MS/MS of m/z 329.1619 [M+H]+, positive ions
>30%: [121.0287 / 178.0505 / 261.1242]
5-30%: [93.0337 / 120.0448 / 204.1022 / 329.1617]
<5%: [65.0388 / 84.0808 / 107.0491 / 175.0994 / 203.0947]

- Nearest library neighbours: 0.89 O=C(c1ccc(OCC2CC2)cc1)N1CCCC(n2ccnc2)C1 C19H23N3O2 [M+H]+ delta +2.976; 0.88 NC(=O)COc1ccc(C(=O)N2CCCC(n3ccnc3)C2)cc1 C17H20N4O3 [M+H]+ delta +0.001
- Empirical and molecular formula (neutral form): C17H20N4O3
- Determine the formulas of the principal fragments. 261.1242 C14H17N2O3+; 178.0505 C9H8NO3+; 121.0287 C7H5O2+
- Best-matching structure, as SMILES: NC(=O)COc1ccc(C(=O)N2CCCC2Cn2cccn2)cc1
- Instrument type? Bruker timsTOF Pro 2
- Energy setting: stepped 20/40/60 eV
- CCS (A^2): 184.1
